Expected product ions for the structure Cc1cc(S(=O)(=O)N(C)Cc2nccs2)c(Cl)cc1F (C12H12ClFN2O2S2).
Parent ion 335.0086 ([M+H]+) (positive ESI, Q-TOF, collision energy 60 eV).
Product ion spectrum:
**LARGE** 98.006 [C4H4NS+]
**MEDIUM** 107.029 [C7H4F+] / 143.006 [C7H5ClF+]
**SMALL** 69.975 [C2NS+] / 86.006 [C3H4NS+] / 108.037 [C7H5F+]
CCS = 167.3
